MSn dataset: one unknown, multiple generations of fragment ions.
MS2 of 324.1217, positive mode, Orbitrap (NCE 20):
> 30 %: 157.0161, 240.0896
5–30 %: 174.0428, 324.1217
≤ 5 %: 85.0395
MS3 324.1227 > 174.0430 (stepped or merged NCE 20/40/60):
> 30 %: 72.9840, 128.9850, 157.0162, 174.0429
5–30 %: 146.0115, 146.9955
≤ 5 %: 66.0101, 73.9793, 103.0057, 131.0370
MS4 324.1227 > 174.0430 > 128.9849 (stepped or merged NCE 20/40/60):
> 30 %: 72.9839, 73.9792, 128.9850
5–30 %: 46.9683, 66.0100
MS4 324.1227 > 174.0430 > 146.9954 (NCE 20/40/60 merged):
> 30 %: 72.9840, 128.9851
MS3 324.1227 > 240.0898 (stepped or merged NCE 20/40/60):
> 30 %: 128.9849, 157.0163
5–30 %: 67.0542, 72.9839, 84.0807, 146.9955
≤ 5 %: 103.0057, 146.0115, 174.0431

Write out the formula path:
C14H19ClN5O2+ -(C8H10N2O)-> C6H9ClN3O+ -(C2H7N)-> C4H2ClN2O+
C14H19ClN5O2+ -(C3H4N2O)-> C11H15ClN3O+
1. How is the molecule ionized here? [M+H]+
2. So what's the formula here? C14H18ClN5O2
3. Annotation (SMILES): CCn1ncc(Cl)c1C(=O)NC1CCCC1Oc1cn[nH]c1
